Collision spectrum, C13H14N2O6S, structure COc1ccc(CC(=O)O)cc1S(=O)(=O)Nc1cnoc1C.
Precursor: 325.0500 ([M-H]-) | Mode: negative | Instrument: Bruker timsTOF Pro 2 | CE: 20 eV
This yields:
tall (over 30%) at m/z 185.0274 [C8H9O3S-], 170.0039 [C7H6O3S-].
medium (5 to 30%) at m/z 281.0604 [C12H13N2O4S-], 266.0373 [C11H10N2O4S-], 219.0770, 154.0090 [C7H6O2S-].
short (up to 5%) at m/z 168.9961 [C7H5O3S-].
Ion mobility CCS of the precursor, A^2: 181.4
